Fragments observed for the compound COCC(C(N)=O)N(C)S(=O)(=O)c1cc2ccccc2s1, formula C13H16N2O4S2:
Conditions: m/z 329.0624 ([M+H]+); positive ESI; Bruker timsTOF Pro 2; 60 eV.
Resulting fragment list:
Peak: 72.044 / 16
Peak: 77.039 / 3
Peak: 87.068 / 2
Peak: 88.076 / 3
Peak: 89.038 / 100
Peak: 105.070 / 3
Peak: 121.011 / 34
Peak: 133.011 / 60
Peak: 147.027 / 4
Peak: 149.005 / 5
Peak: 152.983 / 5
Peak: 161.006 / 25
Peak: 162.013 / 20
Peak: 177.037 / 4
CCS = 169.8
